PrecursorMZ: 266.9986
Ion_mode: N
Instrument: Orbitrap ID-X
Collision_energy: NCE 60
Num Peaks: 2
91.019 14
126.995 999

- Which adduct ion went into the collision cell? [M-H]-
- Formula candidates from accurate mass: C13H10Cl2O2 (+0.3 ppm), C6H10Cl2N6S (-2.2 ppm), C9H2F6N2O (-4.7 ppm); 22 CHNOPSFCl formulas within 5 ppm
- Write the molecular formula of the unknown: C13H10Cl2O2
- To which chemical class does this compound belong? Diphenylmethanes
- Can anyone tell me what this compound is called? Dichlorophen
- Connectivity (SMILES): Oc1ccc(Cl)cc1Cc1cc(Cl)ccc1O
